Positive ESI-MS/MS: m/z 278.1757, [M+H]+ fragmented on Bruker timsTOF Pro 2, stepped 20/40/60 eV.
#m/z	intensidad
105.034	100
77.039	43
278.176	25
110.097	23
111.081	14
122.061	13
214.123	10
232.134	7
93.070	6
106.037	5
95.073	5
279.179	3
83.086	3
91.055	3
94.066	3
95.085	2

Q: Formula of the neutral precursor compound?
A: C16H23NO3
Q: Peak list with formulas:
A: 122.061 C7H8NO+; 111.081 C7H11O+; 110.097 C7H12N+; 105.034 C7H5O+; 77.039 C6H5+
Q: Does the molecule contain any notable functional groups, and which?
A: amide, alcohol, benzene ring
Q: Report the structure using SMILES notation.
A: O(CC)C1CC(CO)(NC(=O)c2ccccc2)C1(C)C
Q: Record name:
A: N-[3-ethoxy-1-(hydroxymethyl)-2,2-dimethylcyclobutyl]benzamide
